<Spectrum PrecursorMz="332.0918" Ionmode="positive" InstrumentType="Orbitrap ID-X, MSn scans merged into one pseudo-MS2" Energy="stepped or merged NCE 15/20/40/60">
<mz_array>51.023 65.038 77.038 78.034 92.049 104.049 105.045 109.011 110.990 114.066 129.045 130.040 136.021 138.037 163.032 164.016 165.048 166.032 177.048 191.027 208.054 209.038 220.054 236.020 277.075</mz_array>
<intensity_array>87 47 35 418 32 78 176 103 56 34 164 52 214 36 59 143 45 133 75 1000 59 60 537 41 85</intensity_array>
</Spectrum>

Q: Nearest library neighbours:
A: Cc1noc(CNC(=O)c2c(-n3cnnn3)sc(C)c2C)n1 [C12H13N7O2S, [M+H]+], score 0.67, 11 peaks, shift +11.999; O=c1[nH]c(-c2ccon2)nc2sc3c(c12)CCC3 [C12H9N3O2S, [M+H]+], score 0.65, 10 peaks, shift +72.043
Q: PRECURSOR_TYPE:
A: [M+H]+
Q: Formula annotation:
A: C13H13N7O2S
Q: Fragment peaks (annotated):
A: 220.054 C10H10N3OS+; 208.054 C9H10N3OS+; 166.032 C8H8NOS+; 164.016 C8H6NOS+; 138.037 C7H8NS+; 136.021 C7H6NS+; 114.066 C4H8N3O+
Q: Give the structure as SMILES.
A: n1(-c2sc3c(c2C(=O)NCc2nc(C)no2)CCC3)cnnn1
